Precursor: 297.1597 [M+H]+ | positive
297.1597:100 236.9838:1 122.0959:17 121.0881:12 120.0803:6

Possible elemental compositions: C18H20N2O2 (-0.2 ppm), C9H22FN6O2P (-0.6 ppm), C10H22ClFN6O (-1.2 ppm), C15H24ClF3 (+1.9 ppm), C13H23F3N2S (-3.3 ppm); 12 CHNOPSFCl formulas within 5 ppm. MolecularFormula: C18H20N2O2. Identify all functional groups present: amide, methoxy, benzene ring, pyridine. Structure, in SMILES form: c12ccc(OC)cc1CCN2C(=O)C(C)(C)c1cccnc1. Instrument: Orbitrap ID-X. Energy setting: 20% (normalized).
